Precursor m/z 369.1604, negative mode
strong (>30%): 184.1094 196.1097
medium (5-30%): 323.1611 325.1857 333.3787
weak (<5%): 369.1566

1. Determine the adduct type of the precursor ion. [M+HCOO]-
2. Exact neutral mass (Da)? 324.1620
3. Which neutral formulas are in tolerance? C15H24N4O2S (+0.6 ppm), C15H21F5N2 (-0.9 ppm), C17H25ClN2O2 (+5.4 ppm), C7H20F4N8O2 (-7.2 ppm), C11H20N10S (+8.9 ppm); 30 CHNOPSFCl formulas within 10 ppm
4. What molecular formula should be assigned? C15H24N4O2S
5. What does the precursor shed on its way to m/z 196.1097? C7H11NO2S
6. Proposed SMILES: CC(=O)N1CCC(NC(=O)NCC(C)c2nc(C)cs2)CC1
7. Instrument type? Bruker timsTOF Pro 2
8. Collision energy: 20 eV
9. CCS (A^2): 209.0
